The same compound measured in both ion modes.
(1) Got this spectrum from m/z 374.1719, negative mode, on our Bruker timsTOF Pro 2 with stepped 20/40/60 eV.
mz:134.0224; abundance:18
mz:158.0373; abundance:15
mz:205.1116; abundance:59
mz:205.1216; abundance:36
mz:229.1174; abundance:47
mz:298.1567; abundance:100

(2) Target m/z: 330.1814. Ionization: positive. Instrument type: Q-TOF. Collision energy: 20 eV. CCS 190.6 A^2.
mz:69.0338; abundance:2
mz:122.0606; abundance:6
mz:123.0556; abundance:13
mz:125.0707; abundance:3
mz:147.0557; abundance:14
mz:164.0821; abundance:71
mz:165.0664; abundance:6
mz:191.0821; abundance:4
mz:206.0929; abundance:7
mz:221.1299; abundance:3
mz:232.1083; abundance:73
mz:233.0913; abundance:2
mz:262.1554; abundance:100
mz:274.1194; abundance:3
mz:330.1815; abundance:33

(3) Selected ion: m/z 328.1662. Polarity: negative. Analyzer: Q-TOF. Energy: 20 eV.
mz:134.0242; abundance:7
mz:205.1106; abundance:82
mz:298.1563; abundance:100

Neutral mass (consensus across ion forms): 329.1737 from 374.1719 as [M+HCOO]-, 329.1741 from 330.1814 as [M+H]+, 329.1735 from 328.1662 as [M-H]-
Q: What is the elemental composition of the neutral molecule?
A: C18H23N3O3
Q: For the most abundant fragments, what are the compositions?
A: from the [M-H]- precursor, 298.1563 C17H20N3O2-, 205.1106 C12H15NO2-, 134.0242 C7H4NO2-
Q: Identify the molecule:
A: N-{4-[(5-cyclopropyl-1,2,4-oxadiazol-3-yl)methoxy]phenyl}-3,3-dimethylbutanamide
Q: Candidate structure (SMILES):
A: CC(C)(C)CC(=O)Nc1ccc(OCc2noc(C3CC3)n2)cc1
